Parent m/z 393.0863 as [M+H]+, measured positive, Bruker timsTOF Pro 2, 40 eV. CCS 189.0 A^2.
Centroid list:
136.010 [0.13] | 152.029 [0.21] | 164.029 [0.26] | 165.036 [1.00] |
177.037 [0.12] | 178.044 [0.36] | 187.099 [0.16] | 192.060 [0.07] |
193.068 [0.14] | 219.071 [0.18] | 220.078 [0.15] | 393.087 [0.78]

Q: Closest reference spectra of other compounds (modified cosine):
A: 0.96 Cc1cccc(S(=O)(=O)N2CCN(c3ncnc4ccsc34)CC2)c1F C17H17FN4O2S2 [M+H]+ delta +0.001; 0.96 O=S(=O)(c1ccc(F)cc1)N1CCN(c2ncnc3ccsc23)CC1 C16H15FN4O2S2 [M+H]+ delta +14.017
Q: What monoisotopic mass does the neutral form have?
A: 392.0777
Q: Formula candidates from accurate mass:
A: C11H17ClN8O4S (+2.1 ppm), C17H17FN4O2S2 (+3.4 ppm), C17H14F2N4O3S (+9.1 ppm), C12H22Cl2N2O8 (+9.4 ppm); 202 CHNOPSFCl formulas within 10 ppm
Q: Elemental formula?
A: C17H17FN4O2S2
Q: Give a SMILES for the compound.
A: Cc1cc(F)cc(S(=O)(=O)N2CCN(c3ncnc4ccsc34)CC2)c1
